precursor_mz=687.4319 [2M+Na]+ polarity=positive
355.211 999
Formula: C18H28N4O2. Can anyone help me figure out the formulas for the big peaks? 355.211 C18H28N4NaO2+. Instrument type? Bruker timsTOF Pro 2. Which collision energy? 20 eV. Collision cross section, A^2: 260.2.
